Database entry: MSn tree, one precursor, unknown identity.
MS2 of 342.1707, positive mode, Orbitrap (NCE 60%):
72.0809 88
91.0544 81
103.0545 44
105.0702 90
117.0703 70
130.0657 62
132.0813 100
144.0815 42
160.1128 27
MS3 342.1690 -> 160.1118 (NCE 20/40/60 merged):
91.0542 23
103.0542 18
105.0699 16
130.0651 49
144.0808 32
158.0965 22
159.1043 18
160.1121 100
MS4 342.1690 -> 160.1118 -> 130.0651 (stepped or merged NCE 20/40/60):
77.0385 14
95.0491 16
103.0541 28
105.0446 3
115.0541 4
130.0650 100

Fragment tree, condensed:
C20H24NO4+ -(C9H10O4)-> C11H14N+ -(C2H6)-> C9H8N+
Question: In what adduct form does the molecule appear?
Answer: [M+H]+
Question: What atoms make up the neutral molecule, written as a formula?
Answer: C20H23NO4
Question: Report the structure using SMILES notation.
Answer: CC1CN(CCOc2cccc(C(=O)O)c2)CC(c2ccccc2)O1
